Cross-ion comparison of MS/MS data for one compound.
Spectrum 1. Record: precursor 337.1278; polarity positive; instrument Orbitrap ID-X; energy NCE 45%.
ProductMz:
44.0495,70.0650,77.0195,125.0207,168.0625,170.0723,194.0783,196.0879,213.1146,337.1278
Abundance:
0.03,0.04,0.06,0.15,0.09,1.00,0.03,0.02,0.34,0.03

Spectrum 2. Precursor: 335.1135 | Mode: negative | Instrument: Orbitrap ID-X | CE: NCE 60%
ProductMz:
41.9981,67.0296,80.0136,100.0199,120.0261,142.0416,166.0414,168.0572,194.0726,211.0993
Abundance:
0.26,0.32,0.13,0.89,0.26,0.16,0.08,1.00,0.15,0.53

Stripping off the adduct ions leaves 336.1205 from 337.1278 as [M+H]+; 336.1208 from 335.1135 as [M-H]-.
formula	C13H16F4N4O2
fragments	from the [M+H]+ precursor, 213.1146 C9H14FN4O+, 170.0723 C7H9FN3O+, 168.0625 C6H9F3NO+, 125.0207 C4H4F3O+, 77.0195 C3H3F2+
smiles	Cc1nc(N2CCN(C(=O)CCC(F)(F)F)CC2)[nH]c(=O)c1F
